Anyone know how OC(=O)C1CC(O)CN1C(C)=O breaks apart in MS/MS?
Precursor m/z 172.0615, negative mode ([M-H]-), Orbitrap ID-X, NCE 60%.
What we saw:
++ 5-30% at m/z 41.0028 [C2HO-], 56.0135 [C2H2NO-], 58.0292 [C2H4NO-], 66.0344 [C4H4N-], 68.0498 [C4H6N-], 71.0132 [C3H3O2-], 72.0085 [C2H2NO2-], 73.0287 [C3H5O2-], 84.0449 [C4H6NO-], 86.0241 [C3H4NO2-].
+++ >30% at m/z 41.9980 [CNO-], 72.0449 [C3H6NO-], 82.0292 [C4H4NO-], 100.0398 [C4H6NO2-], 128.0346 [C5H6NO3-], 130.0502 [C5H8NO3-].
